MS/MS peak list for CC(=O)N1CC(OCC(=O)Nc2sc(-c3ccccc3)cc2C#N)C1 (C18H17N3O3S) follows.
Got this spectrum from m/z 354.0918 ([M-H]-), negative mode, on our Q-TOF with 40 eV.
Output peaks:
165.046 316; 172.023 113 C10H6NS-; 184.023 33 C11H6NS-; 198.026 999 C11H6N2S-; 200.019 65 C11H6NOS-; 225.050 124 C13H9N2S-
227.029 51 C12H7N2OS-; 255.024 199 C13H7N2O2S-; 283.056 140 C15H11N2O2S-; 312.082 60 C16H14N3O2S-
CCS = 187.6
